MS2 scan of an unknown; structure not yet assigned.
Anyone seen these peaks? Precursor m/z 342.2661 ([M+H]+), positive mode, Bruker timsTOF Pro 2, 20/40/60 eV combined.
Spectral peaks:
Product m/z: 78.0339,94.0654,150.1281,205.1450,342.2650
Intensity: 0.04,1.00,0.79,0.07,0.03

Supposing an [M+H]+ ion, M works out to 342.2661 - 1.0073 = 341.2588 Da.
Neutral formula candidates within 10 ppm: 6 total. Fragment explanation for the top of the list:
C20H31N5 +2.6 ppm, 100%
C19H36ClN3 -2.8 ppm, 98%
C19H35NO4 +6.5 ppm, 98%
C17H35N5S -7.3 ppm, 96%
Result: C20H31N5 explains the most MS/MS signal at +2.6 ppm, RDBE 8.
Product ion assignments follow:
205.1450 C11H17N4+, loss of C9H15N
150.1281 C10H16N+, loss of C10H16N4
94.0654 C6H8N+, loss of C14H24N4
78.0339 C5H4N+, loss of C15H28N4
Observed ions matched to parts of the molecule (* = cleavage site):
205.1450 *CN1CCCC(c2nnc3n2CCC3)C1
150.1281 *Cc1cccn1CCC(C)C
Verdict: CC(C)CCn1cccc1CN1CCCC(c2nnc3n2CCC3)C1 (formula C20H31N5).
